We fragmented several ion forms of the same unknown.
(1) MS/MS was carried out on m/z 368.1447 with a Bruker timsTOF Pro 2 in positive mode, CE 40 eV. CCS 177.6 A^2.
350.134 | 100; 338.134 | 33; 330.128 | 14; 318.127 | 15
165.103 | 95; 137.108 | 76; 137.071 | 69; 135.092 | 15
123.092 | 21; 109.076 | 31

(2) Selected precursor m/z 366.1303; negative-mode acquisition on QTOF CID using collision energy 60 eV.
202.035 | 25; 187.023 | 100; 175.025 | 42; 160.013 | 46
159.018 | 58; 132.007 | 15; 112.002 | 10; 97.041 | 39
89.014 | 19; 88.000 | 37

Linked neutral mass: 367.1374 from 368.1447 as [M+H]+; 367.1376 from 366.1303 as [M-H]-
Q: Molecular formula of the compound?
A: C15H16F3N7O
Q: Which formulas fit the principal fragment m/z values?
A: from the [M-H]- precursor, 202.035 C6H3F3N5-, 187.023 C6H2F3N4-, 97.041 C4H5N2O-, 89.014 C5HN2-
Q: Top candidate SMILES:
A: c12ccc(NC3CCOC3c3nccn3CC)nn1c(C(F)(F)F)nn2
